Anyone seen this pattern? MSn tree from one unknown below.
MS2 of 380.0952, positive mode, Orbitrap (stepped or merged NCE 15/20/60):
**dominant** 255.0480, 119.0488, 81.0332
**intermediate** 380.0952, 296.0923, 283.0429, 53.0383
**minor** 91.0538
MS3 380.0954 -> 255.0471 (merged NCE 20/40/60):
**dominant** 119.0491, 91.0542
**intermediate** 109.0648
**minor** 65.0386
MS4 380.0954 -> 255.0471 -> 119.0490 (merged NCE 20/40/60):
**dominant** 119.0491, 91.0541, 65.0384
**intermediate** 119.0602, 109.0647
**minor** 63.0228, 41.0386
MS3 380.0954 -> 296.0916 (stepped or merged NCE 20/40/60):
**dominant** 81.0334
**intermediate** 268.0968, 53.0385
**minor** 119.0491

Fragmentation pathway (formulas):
C21H18NO4S+ -(C6H7NO2)-> C15H11O2S+ -(C7H4OS)-> C8H7O+
C21H18NO4S+ -(C4H4S)-> C17H14NO4+
{"adduct": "[M+H]+", "formula": "C21H17NO4S", "smiles": "Cc1ccc(C(O)=C2C(=O)C(=O)N(Cc3ccco3)C2c2cccs2)cc1"}
